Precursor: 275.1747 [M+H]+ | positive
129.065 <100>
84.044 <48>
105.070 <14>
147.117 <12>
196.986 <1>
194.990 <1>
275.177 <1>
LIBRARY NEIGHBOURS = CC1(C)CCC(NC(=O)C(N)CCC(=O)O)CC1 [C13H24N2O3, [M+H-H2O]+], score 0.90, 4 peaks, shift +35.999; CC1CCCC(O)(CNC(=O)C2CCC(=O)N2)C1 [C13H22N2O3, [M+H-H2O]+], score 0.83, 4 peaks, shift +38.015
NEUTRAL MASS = 274.1681
FORMULA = C16H22N2O2
SMILES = Cc1ccccc1CC(C)(C)NC(=O)C1CCC(=O)N1
INSTRUMENT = Orbitrap ID-X
COLLISION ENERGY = NCE 20%
